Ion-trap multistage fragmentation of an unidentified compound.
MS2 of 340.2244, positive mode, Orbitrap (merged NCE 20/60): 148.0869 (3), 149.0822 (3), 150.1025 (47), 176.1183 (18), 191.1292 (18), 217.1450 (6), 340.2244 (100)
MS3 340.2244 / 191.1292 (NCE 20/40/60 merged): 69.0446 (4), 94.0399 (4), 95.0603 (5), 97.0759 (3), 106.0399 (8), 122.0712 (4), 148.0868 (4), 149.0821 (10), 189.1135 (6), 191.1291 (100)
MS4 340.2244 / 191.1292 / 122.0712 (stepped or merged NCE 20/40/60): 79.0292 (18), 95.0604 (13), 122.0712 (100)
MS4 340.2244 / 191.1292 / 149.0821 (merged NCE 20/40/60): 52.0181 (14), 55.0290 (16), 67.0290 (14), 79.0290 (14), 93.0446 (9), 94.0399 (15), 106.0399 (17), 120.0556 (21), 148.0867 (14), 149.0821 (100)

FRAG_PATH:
C18H26N7+, minus C8H11N3 gives C10H15N4+, minus C4H7N gives C6H8N3+
C18H26N7+, minus C8H11N3 gives C10H15N4+, minus C3H6 gives C7H9N4+
{"adduct": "[M+H]+", "formula": "C18H25N7", "smiles": "Cc1ncnc(N2CCN(c3ccnc(N4CCCC4)n3)CC2)c1C"}
